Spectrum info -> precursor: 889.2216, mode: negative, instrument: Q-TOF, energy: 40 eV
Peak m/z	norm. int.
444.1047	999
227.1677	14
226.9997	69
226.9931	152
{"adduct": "[2M-H]-", "formula": "C21H23N3O4S2", "smiles": "Cc1cccc(C(=O)NC(C(=O)Nc2nc3ccc(S(C)(=O)=O)cc3s2)C(C)C)c1"}
